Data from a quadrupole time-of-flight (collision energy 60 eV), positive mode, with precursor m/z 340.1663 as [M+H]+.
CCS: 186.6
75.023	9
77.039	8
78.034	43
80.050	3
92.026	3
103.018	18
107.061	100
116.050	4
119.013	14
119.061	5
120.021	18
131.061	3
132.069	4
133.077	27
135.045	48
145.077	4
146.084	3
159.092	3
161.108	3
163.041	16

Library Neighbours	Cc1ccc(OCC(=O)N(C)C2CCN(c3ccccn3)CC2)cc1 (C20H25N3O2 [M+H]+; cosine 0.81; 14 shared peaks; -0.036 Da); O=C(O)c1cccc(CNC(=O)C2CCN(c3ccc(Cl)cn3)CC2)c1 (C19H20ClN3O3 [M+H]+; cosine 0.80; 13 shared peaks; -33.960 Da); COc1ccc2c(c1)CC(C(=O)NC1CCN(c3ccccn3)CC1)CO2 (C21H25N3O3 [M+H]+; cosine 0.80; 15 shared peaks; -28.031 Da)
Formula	C19H21N3O3
Precursor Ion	C19H22N3O3+
Smiles	COC(=O)c1cccc(C(=O)NC2CCN(c3ccccn3)CC2)c1
Name	methyl 3-{[1-(pyridin-2-yl)piperidin-4-yl]carbamoyl}benzoate
